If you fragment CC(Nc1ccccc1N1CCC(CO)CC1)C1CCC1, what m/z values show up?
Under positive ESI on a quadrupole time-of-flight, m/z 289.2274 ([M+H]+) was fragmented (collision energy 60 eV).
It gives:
pk 77.039 19, pk 79.055 16, pk 80.050 11, pk 81.058 7, pk 81.071 12, pk 92.050 27, pk 93.058 17, pk 94.066 59, pk 106.066 10, pk 107.061 24, pk 108.069 39, pk 119.061 100, pk 121.077 45, pk 130.066 47, pk 132.069 18, pk 133.076 11, pk 145.078 13, pk 147.093 8, pk 159.092 11, pk 205.135 23
